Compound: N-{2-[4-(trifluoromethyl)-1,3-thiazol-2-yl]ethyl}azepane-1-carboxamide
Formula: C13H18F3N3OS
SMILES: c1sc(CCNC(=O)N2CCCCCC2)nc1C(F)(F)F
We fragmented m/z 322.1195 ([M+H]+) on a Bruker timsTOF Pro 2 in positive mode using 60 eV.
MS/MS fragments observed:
30-100%: 98.097 106.977 160.003
5-30%: 70.065 78.034 79.055 81.070 83.086 86.970 100.113 126.092 180.010
